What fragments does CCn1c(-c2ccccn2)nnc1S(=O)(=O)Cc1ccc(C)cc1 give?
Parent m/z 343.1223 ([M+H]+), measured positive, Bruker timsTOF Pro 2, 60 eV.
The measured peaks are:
| m/z | rel. int. |
|---|---|
| 77.0390 | 20 |
| 78.0340 | 13 |
| 79.0545 | 20 |
| 92.0501 | 6 |
| 103.0550 | 15 |
| 104.0509 | 20 |
| 105.0457 | 32 |
| 105.0703 | 100 |
| 131.0611 | 22 |
| 147.0671 | 9 |
